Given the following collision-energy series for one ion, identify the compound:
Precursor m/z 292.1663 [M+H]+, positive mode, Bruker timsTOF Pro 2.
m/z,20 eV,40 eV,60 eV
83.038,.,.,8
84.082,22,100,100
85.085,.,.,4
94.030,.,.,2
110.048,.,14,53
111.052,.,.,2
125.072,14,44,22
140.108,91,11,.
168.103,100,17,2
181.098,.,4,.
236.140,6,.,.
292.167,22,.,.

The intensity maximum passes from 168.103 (C9H14NO2+) at low energy to 84.082 (C5H10N+) at high energy.
{"fragments": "168.103 C9H14NO2+; 140.108 C8H14NO+; 125.072 C6H9N2O+; 110.048 C5H6N2O+; 84.082 C5H10N+", "formula": "C15H21N3O3", "smiles": "c1cncc(NC(=O)C2CCCCN2C(=O)CC)c1OC", "name": "N-(4-methoxypyridin-3-yl)-1-propanoylpiperidine-2-carboxamide"}
